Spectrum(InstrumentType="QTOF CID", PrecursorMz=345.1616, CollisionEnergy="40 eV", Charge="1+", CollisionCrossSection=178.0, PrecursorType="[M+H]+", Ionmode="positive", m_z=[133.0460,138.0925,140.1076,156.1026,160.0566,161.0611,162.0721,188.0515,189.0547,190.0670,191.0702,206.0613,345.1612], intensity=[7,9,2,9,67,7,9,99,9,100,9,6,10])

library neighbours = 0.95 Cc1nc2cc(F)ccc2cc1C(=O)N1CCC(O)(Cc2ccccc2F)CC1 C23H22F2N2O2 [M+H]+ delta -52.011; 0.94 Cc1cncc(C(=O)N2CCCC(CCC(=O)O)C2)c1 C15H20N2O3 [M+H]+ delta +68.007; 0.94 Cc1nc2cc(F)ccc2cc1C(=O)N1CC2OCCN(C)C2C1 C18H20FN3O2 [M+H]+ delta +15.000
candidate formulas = C19H21FN2O3 (+2.0 ppm), C19H24N2O2S (-4.4 ppm), C13H23F3N2O5 (-4.6 ppm); 64 CHNOPSFCl formulas within 10 ppm
formula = C19H21FN2O3
fragments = 190.0670 C11H9FNO+, 188.0515 C11H7FNO+, 160.0566 C10H7FN+
smiles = Cc1nc2cc(F)ccc2cc1C(=O)N1CCCCC1CCC(=O)O
